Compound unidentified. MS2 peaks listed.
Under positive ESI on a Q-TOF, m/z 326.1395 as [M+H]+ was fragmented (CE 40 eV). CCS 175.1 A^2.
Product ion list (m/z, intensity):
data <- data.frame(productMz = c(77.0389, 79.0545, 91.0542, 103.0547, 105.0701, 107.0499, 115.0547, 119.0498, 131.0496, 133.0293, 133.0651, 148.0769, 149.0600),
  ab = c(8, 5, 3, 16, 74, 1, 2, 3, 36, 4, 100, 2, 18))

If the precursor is [M+H]+, then M = 326.1395 - 1.0073 = 325.1322 Da.
Mass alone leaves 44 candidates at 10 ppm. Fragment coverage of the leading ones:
C12H19N7O2S +0.4 ppm, 100%
C16H20FNO5 -1.0 ppm, 100%
C19H19NO4 +2.5 ppm, 100%
C14H20ClN5O2 +5.1 ppm, 100%
Tied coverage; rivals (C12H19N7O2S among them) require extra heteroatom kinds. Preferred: C19H19NO4, +2.5 ppm, RDBE 11.
Working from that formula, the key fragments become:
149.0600 C9H9O2+, loss of C10H11NO2
133.0651 C9H9O+, loss of C10H11NO3
131.0496 C9H7O+, loss of C10H13NO3
105.0701 C8H9+, loss of C11H11NO4
103.0547 C8H7+, loss of C11H13NO4
79.0545 C6H7+, loss of C13H13NO4
77.0389 C6H5+, loss of C13H15NO4; phenyl
Fragment-to-structure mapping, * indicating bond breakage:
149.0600 *CCc1ccc(C(=O)O)cc1
133.0651 *C1CCOc2ccccc21
131.0496 *C1CCOc2ccccc21
105.0701 *CCc1ccc(*)cc1
Note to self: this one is c1ccc2c(c1)C(C(=O)NCCc1ccc(C(=O)O)cc1)CCO2, C19H19NO4.
